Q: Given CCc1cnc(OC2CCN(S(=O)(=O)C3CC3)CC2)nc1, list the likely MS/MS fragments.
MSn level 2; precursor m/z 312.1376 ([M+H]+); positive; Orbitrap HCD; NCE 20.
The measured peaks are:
strong (>30%): 125.0706 [C6H9N2O+] 134.0267 [C4H8NO2S+] 188.0737 [C8H14NO2S+]
medium (5-30%): 124.1118 186.0581 [C8H12NO2S+]
